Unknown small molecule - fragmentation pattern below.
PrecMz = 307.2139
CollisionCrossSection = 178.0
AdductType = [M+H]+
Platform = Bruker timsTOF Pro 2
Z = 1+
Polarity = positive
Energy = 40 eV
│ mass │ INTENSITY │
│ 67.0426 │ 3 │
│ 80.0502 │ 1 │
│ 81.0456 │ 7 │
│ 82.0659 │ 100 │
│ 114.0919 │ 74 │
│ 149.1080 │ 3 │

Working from [M+H]+: M = 307.2139 - 1.0073 = 306.2066 Da.
12 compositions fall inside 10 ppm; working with C16H26N4O2 (+3.4 ppm; RDBE 6).
Diagnostic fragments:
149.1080 C9H13N2+, loss of C7H14N2O2
114.0919 C6H12NO+, loss of C10H15N3O
82.0659 C5H8N+, loss of C11H19N3O2
81.0456 C4H5N2+, loss of C12H22N2O2
67.0426 C4H5N+, loss of C12H22N3O2
Identified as COC1CC(C(=O)NCc2ccn(C3CCCC3)n2)N(C)C1 (molecular formula C16H26N4O2).
